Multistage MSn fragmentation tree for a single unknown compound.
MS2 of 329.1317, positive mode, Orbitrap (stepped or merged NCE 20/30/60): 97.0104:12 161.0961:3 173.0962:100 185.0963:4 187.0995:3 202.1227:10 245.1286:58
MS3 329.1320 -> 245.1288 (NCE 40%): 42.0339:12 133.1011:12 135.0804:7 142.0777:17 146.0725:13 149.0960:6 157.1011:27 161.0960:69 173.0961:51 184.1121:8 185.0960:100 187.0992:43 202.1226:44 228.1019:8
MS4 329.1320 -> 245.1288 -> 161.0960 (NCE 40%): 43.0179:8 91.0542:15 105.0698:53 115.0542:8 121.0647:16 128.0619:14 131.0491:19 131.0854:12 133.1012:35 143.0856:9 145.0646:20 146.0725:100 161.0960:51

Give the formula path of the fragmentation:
C18H21N2O2S+ -(C4H4S)-> C14H17N2O2+ -(C3H4N2O)-> C11H13O+
adduct: [M+H]+
formula: C18H20N2O2S
smiles: Cc1cc2c(cc1C)C1CC(C)(O2)N(Cc2cccs2)C(=O)N1
